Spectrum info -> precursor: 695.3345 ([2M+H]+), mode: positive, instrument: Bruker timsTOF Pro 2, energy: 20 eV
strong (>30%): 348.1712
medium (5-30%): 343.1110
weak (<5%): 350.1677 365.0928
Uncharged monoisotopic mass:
347.1634
Provide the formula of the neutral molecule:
C21H21N3O2
Interpreted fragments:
348.1712 C21H22N3O2+
